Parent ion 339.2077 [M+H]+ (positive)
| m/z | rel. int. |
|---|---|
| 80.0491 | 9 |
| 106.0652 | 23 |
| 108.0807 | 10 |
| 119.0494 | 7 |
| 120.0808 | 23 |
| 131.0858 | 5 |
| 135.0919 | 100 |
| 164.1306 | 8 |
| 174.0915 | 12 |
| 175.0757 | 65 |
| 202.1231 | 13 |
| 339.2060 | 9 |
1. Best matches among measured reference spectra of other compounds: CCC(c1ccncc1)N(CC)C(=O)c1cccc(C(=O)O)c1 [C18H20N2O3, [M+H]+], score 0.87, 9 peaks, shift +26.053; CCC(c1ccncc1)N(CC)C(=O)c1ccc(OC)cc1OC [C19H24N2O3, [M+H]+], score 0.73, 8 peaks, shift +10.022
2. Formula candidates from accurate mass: C20H31ClO2 (-2.5 ppm), C21H26N2O2 (+2.9 ppm), C16H27ClN6 (+5.5 ppm), C10H26N8O5 (-6.5 ppm), C16H24F2N6 (-7.8 ppm); 29 CHNOPSFCl formulas within 10 ppm
3. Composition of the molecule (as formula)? C21H26N2O2
4. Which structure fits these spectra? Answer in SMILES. CCC(c1ccncc1)N(CC)C(=O)c1cccc(C2CCOC2)c1
5. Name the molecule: N-ethyl-3-(oxolan-3-yl)-N-[1-(pyridin-4-yl)propyl]benzamide
6. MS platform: Bruker timsTOF Pro 2
7. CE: 40 eV
8. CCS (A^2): 187.8
